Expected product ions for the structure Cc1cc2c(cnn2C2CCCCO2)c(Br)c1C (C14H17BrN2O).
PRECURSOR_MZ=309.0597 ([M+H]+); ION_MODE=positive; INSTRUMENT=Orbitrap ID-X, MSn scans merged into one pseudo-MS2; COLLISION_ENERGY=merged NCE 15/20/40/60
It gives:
strong (>30%): 131.0602 146.0837 [C9H10N2+] 225.0022 [C9H10BrN2+]
medium (5-30%): 51.0229 [C4H3+] 77.0385 [C6H5+] 85.0643 [C5H9O+] 91.0541 118.0650 119.0728 145.0759 [C9H9N2+]
weak (<5%): 57.0696 [C4H9+] 67.0538 [C5H7+] 95.0490 104.0493
